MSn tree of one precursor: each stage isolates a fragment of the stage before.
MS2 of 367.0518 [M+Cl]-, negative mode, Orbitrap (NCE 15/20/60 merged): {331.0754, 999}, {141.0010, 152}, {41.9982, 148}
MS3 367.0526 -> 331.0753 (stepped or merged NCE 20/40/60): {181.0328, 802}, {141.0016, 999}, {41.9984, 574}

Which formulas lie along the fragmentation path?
C16H16ClN2O4S- -(ClH)-> C16H15N2O4S-
{"formula": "C16H16N2O4S", "smiles": "O=C(NOCc1cccnc1)C1CCS(=O)(=O)c2ccccc21"}
